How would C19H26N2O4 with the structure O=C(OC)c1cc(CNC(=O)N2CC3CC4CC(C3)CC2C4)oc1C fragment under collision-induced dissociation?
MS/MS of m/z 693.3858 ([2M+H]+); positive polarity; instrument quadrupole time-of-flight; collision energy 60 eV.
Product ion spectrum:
S (>30%) at m/z 178.1233.
M (5-30%) at m/z 135.1170	153.0551	207.1502.
W (<5%) at m/z 150.1272	195.1499	347.1980.
